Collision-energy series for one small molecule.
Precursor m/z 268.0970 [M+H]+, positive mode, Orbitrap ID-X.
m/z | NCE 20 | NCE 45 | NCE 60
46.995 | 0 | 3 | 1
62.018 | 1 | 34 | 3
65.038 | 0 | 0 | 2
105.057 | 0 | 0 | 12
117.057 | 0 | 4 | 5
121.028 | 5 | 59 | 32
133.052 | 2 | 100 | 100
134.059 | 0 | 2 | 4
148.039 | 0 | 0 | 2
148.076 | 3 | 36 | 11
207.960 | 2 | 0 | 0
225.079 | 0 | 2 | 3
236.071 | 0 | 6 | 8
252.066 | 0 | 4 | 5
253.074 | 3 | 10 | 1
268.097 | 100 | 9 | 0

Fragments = 253.074 C15H11NO3+; 105.057 C7H7N+
Formula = C16H13NO3
Class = Flavonoids / O-methylated flavonoids
Smiles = COc1cccc(-c2cc(=O)c3ccccc3o2)c1N
Name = 2-(2-amino-3-methoxyphenyl)-4H-1-benzopyran-4-one
